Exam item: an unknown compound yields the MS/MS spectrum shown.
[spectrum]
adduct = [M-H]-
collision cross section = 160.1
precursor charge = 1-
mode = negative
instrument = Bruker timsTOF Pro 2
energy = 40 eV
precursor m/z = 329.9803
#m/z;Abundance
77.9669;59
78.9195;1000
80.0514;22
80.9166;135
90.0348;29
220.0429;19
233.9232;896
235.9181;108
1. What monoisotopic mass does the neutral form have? 330.9878
2. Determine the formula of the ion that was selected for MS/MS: C12H13BrNO3S-
3. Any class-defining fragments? 78.9195 = bromide
4. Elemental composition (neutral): C12H14BrNO3S
5. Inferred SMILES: O=S(=O)(NC1C=CC(CO)C1)c1ccccc1Br
